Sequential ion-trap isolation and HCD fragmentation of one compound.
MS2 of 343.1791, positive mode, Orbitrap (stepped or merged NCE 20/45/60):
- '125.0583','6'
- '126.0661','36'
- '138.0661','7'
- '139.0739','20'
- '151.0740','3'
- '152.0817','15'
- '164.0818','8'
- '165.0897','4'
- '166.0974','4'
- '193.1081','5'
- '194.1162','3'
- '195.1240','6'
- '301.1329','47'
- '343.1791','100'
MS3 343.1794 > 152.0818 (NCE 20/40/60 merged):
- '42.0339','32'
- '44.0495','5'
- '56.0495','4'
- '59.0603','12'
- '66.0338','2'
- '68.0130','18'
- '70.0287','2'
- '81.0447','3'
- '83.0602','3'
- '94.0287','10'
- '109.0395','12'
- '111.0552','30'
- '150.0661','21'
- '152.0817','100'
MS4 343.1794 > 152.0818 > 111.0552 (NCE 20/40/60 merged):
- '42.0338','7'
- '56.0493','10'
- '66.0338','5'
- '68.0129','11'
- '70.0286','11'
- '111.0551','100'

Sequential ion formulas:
C15H27N4O3S+ -(C8H17NO2S)-> C7H10N3O+ -(C2H3N)-> C5H7N2O+
adduct	[M+H]+
formula	C15H26N4O3S
smiles	CCCOc1cc(N2CCN(S(=O)(=O)CCC)CC2)nc(C)n1
